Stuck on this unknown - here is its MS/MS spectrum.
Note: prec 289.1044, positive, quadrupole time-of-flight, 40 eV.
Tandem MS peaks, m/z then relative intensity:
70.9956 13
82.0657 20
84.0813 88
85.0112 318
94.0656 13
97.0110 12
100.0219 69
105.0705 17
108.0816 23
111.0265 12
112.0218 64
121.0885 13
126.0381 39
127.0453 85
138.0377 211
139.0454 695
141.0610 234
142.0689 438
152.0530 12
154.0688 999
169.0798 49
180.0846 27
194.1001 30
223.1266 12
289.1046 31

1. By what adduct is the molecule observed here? [M+H]+
2. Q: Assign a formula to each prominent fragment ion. 154.0688 C8H12NS+, 142.0689 C7H12NS+, 141.0610 C7H11NS+, 139.0454 C7H9NS+, 85.0112 C4H5S+
3. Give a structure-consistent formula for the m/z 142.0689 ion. C7H12NS+
4. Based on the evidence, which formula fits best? C12H20N2O2S2
5. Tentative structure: CC(C)c1nc(CCNS(=O)(=O)C2(C)CC2)cs1
